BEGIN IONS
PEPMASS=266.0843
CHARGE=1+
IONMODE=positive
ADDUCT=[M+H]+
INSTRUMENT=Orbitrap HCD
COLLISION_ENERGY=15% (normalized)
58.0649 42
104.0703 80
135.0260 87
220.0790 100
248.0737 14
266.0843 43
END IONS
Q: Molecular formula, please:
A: C13H15NO3S
Q: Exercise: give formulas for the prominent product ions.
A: 248.0737 C13H14NO2S+; 220.0790 C12H14NOS+; 135.0260 C8H7S+; 104.0703 C4H10NO2+; 58.0649 C3H8N+
Q: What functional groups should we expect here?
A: carboxylic acid, amide, thioether, benzene ring
Q: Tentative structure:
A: OC(=O)C(C)(C)NC(=O)C1CSc2ccccc21
